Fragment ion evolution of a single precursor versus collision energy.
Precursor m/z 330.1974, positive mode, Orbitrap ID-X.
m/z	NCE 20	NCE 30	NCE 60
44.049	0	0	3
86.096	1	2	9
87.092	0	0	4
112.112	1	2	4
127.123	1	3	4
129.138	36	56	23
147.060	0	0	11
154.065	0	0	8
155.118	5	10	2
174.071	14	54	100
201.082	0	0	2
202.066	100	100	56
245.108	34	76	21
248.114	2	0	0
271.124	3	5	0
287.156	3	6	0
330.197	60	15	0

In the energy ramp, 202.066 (C12H9FNO+) starts as the base peak and 174.071 (C11H9FN+) ends as it.
1. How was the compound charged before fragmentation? [M+H]+
2. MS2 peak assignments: 245.108 C14H14FN2O+, 202.066 C12H9FNO+, 174.071 C11H9FN+, 129.138 C7H17N2+
3. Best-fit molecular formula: C19H24FN3O
4. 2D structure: CCCN1CCN(C(=O)Cc2cccn2-c2ccc(F)cc2)CC1
5. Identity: 2-[1-(4-FLUOROPHENYL)-1H-PYRROL-2-YL]-1-(4-PROPYLPIPERAZIN-1-YL)ETHAN-1-ONE
